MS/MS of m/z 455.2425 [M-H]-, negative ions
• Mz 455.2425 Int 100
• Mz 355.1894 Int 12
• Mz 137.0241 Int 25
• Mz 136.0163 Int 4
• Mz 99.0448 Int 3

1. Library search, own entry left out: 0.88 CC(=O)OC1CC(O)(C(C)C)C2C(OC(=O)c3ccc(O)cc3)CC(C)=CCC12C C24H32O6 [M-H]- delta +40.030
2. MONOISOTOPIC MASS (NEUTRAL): 456.2512
3. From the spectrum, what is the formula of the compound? C27H36O6
4. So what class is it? Lipids and lipid-like molecules > Prenol lipids > Sesquiterpenoids
5. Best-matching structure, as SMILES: CC=C(C)C(=O)OC1C=C(C)CC(OC(=O)c2ccc(O)cc2)C2C1(C)CCC2(O)C(C)C
6. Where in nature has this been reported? Ferula communis, Ferula vesceritensis
7. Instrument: Orbitrap ID-X
8. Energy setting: 20% (normalized)
